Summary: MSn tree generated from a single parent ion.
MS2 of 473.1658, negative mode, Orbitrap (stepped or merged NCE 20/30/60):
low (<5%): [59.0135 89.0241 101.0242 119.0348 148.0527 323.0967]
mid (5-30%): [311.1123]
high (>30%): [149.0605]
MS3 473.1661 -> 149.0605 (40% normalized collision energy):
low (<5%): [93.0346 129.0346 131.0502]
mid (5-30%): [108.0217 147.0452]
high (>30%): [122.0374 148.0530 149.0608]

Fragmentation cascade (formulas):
C21H29O12- -(C12H20O10)-> C9H9O2-
ADDUCT: [M-H]-
FORMULA: C21H30O12
NP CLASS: Shikimates and Phenylpropanoids > Phenylpropanoids (C6-C3)
SMILES: C=CCc1ccc(OC2OC(CO)C(O)C(O)C2O)c(OC2OC(CO)C(O)C(O)C2O)c1
NAME: 3,4-Dihydroxyallylbenzene 3,4-di-O-glucoside
REPORTED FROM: Piper retrofractum, Alpinia officinarum
